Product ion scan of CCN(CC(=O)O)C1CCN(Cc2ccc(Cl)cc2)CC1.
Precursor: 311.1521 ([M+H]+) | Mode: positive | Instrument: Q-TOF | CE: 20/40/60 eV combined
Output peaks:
89.0379 6
98.9989 4
102.0937 3
125.0163 100
130.0857 6
249.1743 4
311.1532 74
